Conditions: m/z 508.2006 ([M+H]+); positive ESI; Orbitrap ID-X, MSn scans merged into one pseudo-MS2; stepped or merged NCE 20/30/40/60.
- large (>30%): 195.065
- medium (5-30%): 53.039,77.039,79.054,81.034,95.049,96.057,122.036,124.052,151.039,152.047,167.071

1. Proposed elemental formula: C26H29N5O4S
2. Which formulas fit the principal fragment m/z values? 195.065 C10H11O4+, 152.047 C8H8O3+, 53.039 C4H5+
3. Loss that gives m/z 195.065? C16H19N5S
4. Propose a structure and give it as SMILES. COc1cc(C(=O)Nc2ccccc2-c2cn3c(CN4CCNCC4)csc3n2)cc(OC)c1OC
